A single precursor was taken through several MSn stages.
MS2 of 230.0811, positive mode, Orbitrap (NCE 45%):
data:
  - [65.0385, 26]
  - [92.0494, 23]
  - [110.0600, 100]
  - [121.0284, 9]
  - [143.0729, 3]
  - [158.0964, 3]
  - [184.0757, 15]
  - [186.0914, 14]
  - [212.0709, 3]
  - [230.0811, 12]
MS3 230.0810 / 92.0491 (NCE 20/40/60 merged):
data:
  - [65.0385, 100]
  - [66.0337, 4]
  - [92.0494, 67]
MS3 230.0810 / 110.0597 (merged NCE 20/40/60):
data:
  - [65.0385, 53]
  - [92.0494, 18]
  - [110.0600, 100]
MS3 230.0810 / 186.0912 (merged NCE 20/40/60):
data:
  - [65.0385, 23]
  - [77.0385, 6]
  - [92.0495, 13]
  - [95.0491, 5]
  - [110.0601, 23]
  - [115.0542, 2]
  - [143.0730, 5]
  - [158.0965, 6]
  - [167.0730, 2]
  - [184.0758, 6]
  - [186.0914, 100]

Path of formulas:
C13H12NO3+, minus C7H6O3 gives C6H6N+
C13H12NO3+, minus C7H4O2 gives C6H8NO+
C13H12NO3+, minus CO2 gives C12H12NO+
{"adduct": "[M+H]+", "formula": "C13H11NO3", "smiles": "Cc1cccnc1Oc1ccc(C(=O)O)cc1"}
